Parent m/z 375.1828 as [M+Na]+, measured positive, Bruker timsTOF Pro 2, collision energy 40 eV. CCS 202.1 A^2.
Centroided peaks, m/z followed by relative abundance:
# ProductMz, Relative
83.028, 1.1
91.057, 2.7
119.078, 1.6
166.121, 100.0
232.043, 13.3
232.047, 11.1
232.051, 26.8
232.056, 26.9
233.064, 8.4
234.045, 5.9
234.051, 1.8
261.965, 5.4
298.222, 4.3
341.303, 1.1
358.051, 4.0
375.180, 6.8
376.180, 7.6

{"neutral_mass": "352.1933", "precursor_ion": "C17H28N4NaO2S+", "fragments": "232.056 C11H10N3OS+; 166.121 C8H17NNaO+", "formula": "C17H28N4O2S", "rdbe": "6", "groups": "methoxy; urea", "smiles": "COCCN(C(=O)Nc1nnc(C2CCCCC2)s1)C1CCCC1"}
